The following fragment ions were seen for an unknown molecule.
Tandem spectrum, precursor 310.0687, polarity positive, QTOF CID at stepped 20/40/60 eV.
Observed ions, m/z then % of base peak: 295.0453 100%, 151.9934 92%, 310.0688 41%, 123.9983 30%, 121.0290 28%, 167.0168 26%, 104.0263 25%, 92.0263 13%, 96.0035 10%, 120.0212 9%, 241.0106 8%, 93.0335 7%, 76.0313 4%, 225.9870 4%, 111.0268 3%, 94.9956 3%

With [M+H]+ as the ion type, we get M = 310.0687 - 1.0073 = 309.0614.
How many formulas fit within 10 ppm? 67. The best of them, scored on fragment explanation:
C13H15N3O2S2 +2.8 ppm, 100%
C12H17ClFNO3S +4.1 ppm, 100%
C11H17FNO4PS +4.6 ppm, 100%
C8H16ClN7S2 +5.5 ppm, 100%
Although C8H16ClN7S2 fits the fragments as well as C13H15N3O2S2 does, the formula is C13H15N3O2S2 (+2.8 ppm, RDBE 8).
Given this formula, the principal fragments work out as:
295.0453 C12H13N3O2S2+, loss of a methyl radical (CH3)
167.0168 C8H7O2S+, loss of C5H9N3S
111.0268 C6H7S+, loss of C7H9N3O2S
96.0035 C5H4S+, loss of C8H12N3O2S
94.9956 C5H3S+, loss of C8H13N3O2S
76.0313 C6H4+, loss of C7H12N3O2S2
Structural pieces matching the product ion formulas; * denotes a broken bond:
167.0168 *C(=O)c1ccc(S(C)=O)cc1
76.0313 *c1ccc(*)cc1
Final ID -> CC(C)c1nsc(NC(=O)c2ccc(S(C)=O)cc2)n1 | C13H15N3O2S2
